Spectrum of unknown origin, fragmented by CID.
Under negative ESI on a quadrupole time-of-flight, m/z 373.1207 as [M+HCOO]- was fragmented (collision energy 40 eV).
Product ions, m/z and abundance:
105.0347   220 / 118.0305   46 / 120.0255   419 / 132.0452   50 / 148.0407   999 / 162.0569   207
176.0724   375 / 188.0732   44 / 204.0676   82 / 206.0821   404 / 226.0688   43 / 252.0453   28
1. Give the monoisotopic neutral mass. 328.1223
2. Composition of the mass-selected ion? C19H18FN2O5-
3. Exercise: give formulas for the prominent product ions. 206.0821 C11H12NO3-, 148.0407 C8H6NO2-, 132.0452 C8H6NO-, 120.0255 C7H3FN-, 105.0347 C7H5O-
4. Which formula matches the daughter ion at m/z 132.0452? C8H6NO-
5. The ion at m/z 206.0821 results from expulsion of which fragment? C8H6FNO2
6. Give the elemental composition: C18H17FN2O3
7. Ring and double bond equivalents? 11
8. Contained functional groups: amide; alcohol; nitrile; benzene ring; aryl fluoride
9. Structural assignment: c1ccc(OCc2ccc(F)cc2C#N)cc1C(=O)NCC(C)O
10. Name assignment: 3-[(2-cyano-4-fluorophenyl)methoxy]-N-(2-hydroxypropyl)benzamide
